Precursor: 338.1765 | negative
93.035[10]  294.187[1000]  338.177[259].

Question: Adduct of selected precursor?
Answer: [M-H]-
Question: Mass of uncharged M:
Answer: 339.1834
Question: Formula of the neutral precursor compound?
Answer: C21H25NO3
Question: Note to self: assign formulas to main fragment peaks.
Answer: 294.187 C20H24NO-
Question: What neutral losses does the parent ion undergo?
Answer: CO2 (carbon dioxide) to 294.187
Question: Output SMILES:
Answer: CC(c1ccc(C(=O)O)o1)N1CCC2(CCc3ccccc3C2)CC1
Question: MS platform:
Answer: Bruker timsTOF Pro 2
Question: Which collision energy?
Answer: 20 eV
Question: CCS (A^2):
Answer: 187.6
